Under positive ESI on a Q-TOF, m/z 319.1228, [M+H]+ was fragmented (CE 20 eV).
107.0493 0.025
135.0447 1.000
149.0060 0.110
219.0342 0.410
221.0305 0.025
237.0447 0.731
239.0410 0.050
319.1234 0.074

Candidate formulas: C9H17F3N4O5 (+1.3 ppm), C15H18N4O2S (+1.5 ppm), C14H23ClN2O2S (-4.3 ppm), C11H14N10S (+9.9 ppm); 60 CHNOPSFCl formulas within 10 ppm. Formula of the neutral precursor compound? C15H18N4O2S. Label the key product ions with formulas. 237.0447 C9H9N4O2S+; 219.0342 C9H7N4OS+; 135.0447 C8H7O2+. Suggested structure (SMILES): O=C(O)c1ccc(CSc2nnnn2C2CCCCC2)cc1. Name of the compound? 4-{[(1-cyclohexyl-1H-1,2,3,4-tetrazol-5-yl)sulfanyl]methyl}benzoic acid.
